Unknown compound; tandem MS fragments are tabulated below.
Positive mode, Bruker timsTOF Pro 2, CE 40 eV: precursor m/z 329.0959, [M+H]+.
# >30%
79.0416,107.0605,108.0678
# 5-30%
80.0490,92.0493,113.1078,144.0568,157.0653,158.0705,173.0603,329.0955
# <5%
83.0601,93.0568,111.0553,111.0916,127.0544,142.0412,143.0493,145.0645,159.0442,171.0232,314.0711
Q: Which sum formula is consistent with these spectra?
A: C17H16N2O3S
Q: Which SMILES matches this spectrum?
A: COc1ccc(S(=O)(=O)NCc2cccnc2)c2ccccc12
